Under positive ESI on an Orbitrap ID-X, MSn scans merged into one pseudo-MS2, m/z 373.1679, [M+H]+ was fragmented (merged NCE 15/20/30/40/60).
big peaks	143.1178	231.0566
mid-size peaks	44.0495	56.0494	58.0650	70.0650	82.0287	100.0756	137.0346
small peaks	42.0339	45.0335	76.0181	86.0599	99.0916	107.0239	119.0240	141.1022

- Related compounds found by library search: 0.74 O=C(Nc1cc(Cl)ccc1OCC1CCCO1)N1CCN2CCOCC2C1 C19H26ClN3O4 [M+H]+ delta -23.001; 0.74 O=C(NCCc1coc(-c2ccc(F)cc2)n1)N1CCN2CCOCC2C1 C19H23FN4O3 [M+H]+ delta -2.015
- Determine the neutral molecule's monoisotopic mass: 372.1598
- Which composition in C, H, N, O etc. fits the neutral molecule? C19H21FN4O3
- Annotate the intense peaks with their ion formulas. 231.0566 C12H8FN2O2+, 143.1178 C7H15N2O+, 137.0346 C6H5N2O2+, 70.0650 C4H8N+, 56.0494 C3H6N+
- Anything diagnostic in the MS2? 100.0756 = methylene-morpholinium
- 2D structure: O=C(Nc1ccc(Oc2ccc(F)cc2)nc1)N1CCN2CCOCC2C1
